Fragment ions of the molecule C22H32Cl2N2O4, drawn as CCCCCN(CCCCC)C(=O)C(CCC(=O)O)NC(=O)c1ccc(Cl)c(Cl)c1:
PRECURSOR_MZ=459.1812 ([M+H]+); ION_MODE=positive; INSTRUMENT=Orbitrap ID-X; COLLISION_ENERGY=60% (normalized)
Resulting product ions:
strong (>30%): 172.9558 158.1904 84.0442
medium (5-30%): 88.1119 71.0853
weak (<5%): 56.0494
